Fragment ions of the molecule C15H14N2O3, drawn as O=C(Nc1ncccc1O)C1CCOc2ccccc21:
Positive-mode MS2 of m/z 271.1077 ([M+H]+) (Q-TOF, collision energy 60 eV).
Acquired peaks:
66.0338 35 C4H4N+
77.0386 493 C6H5+
79.0543 381 C6H7+
91.0540 26 C7H7+
93.0447 131 C5H5N2+
94.0289 160 C5H4NO+
103.0544 319 C8H7+
105.0700 999 C8H9+
111.0556 323 C5H7N2O+
115.0545 58 C9H7+
133.0654 119 C9H9O+
